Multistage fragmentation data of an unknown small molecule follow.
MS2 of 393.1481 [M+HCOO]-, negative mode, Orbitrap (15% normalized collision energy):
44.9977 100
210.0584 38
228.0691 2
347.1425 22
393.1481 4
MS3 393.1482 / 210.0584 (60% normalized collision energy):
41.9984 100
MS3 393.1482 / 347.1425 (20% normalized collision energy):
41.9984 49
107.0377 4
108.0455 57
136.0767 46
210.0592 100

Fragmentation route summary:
C19H25N2O5S-, minus C9H13NO3 gives C10H12NO2S-
C19H25N2O5S-, minus CH2O2 gives C18H23N2O3S-
1. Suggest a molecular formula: C18H24N2O3S
2. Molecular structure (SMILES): CCOc1ccccc1NC(=O)NCCC(CCO)c1cccs1
